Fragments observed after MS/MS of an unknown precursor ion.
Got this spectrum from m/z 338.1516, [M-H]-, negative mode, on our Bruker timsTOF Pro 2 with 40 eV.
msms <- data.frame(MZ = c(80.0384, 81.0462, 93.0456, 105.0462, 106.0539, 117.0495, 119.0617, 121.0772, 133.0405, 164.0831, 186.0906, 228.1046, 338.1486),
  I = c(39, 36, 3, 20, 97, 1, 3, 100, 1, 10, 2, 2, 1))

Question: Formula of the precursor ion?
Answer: C19H20N3O3-
Question: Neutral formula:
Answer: C19H21N3O3
Question: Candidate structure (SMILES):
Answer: Cn1ccnc1C1C(C(=O)O)CC(=O)N1CC1(c2ccccc2)CC1
Question: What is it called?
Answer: 2-(1-methyl-1H-imidazol-2-yl)-5-oxo-1-[(1-phenylcyclopropyl)methyl]pyrrolidine-3-carboxylic acid
